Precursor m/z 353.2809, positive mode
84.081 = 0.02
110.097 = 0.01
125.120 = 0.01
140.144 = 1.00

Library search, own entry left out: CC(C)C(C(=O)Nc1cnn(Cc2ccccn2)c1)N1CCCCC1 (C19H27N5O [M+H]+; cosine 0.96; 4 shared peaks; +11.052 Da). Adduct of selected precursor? [M+H]+. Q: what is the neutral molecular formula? C20H36N2O3. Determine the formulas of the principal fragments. 140.144 C9H18N+. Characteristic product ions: 84.081 = tetrahydropyridinium (piperidine type). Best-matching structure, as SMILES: CCOC1CC(NC(=O)C(C(C)C)N2CCCCC2)C12CCOCC2. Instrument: Bruker timsTOF Pro 2. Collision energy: 40 eV. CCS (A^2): 191.0.
